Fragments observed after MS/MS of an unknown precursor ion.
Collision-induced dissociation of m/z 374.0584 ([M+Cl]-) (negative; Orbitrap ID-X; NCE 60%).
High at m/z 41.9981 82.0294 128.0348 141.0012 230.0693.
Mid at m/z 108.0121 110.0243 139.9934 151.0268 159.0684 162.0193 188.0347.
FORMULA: C14H17N3O5S
SMILES: CN(C)S(=O)(=O)c1ccc(C(=O)NC2CCC(=O)NC2=O)cc1
